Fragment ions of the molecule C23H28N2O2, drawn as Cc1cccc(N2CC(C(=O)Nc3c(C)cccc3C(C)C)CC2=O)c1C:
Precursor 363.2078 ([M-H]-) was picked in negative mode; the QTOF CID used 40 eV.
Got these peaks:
m/z,intensity
230.1180,1000
202.1232,817
184.1130,220
212.1076,93
148.1128,71
186.1285,44
174.0915,44
216.1415,26
Collision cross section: 207.8
